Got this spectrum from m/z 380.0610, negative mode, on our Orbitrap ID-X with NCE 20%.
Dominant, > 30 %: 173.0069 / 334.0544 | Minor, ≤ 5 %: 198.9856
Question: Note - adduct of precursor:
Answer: [M+HCOO]-
Question: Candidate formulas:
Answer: C16H14FNO4S (+0.1 ppm), C19H11ClFN3 (+0.7 ppm), C11H9F4N5O3 (-4.0 ppm), C11H24Cl2NO2PS (-4.3 ppm), C9H17ClF2N3O4P (+4.4 ppm); 45 CHNOPSFCl formulas within 5 ppm
Question: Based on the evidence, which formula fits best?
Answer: C16H14FNO4S
Question: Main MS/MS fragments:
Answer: 334.0544 C16H13FNO4S-
Question: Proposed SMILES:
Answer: CC(=O)c1cccc(NC(=O)CS(=O)(=O)c2ccc(F)cc2)c1
